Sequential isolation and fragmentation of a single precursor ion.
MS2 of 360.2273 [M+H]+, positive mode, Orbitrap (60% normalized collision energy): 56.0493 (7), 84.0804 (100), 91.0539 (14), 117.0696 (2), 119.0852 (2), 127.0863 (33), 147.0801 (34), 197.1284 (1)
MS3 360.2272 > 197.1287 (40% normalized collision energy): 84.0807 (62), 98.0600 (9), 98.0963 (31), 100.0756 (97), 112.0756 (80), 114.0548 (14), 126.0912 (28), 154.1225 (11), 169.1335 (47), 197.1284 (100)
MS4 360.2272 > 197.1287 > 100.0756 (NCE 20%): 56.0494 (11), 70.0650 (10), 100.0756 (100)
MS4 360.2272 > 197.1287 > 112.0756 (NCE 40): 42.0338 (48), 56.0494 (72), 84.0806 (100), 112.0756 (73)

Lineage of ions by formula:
C20H30N3O3+ -(C10H13NO)-> C10H17N2O2+ -(C5H7NO)-> C5H10NO+
C20H30N3O3+ -(C10H13NO)-> C10H17N2O2+ -(C4H7NO)-> C6H10NO+
Formula: C20H29N3O3
Smiles: COc1cccc2c1CCC2NC(=O)N1CCCC1CN1CCOCC1
